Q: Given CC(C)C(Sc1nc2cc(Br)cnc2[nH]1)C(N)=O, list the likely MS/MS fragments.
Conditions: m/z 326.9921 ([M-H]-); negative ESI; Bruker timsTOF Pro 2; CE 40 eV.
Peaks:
78.9196 : 34 "Br-" | 116.0258 : 8 "C6H2N3-" | 195.9501 : 19 "C6H3BrN3-" | 210.9618 : 100 | 226.9166 : 92 | 227.9235 : 70 "C6H3BrN3S-" | 281.9724 : 12 "C10H9BrN3S-" | 309.9677 : 8 "C11H9BrN3OS-"
